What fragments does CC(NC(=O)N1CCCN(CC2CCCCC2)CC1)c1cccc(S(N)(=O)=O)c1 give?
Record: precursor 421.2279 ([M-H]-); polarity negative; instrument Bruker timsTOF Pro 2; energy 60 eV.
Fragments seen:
78.9736 : 2 = HNO2S-; 79.9819 : 21 = H2NO2S-; 118.0657 : 19 = C8H8N-; 156.0173 : 3; 181.0076 : 3 = C7H5N2O2S-
182.0287 : 100 = C8H8NO2S-; 210.0090 : 3 = C8H6N2O3S-; 210.0129 : 3; 225.0324 : 17 = C9H9N2O3S-
CCS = 201.7
